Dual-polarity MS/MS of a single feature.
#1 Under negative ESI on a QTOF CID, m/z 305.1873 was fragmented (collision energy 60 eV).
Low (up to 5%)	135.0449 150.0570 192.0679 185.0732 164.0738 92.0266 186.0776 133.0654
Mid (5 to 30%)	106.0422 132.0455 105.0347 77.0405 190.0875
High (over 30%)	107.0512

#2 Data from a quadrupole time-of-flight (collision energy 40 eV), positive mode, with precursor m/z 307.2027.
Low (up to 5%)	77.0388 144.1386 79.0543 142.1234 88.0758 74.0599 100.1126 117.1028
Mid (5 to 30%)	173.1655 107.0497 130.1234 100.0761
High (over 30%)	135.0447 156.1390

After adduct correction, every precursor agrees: 306.1946 from 305.1873 as [M-H]-, 306.1954 from 307.2027 as [M+H]+.
1. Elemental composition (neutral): C17H26N2O3
2. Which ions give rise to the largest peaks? from the [M-H]- precursor, 132.0455 C8H6NO-; 107.0512 C7H7O-; 106.0422 C7H6O-; 105.0347 C7H5O-; 77.0405 C6H5-
3. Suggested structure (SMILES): c1cc(C)cc(C(=O)NCC2CN(CC(C)C)CCO2)c1O
